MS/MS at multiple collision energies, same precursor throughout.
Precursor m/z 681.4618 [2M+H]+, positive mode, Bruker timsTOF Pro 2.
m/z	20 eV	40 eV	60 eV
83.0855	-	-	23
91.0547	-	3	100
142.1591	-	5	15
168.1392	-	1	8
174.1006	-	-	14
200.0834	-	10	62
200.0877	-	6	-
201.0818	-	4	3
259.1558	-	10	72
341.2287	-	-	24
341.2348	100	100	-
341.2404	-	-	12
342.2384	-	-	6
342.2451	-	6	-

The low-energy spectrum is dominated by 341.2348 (C20H29N4O+), the high-energy spectrum by 91.0547 (C7H7+).
FRAGMENTS	341.2348 C20H29N4O+; 259.1558 C14H19N4O+; 200.0834 C11H10N3O+; 174.1006 C10H12N3+; 142.1591 C9H20N+; 91.0547 C7H7+; 83.0855 C6H11+
FORMULA	C20H28N4O
SMILES	CCCN(C(=O)Nc1cnn(Cc2ccccc2)c1)C1CCCCC1
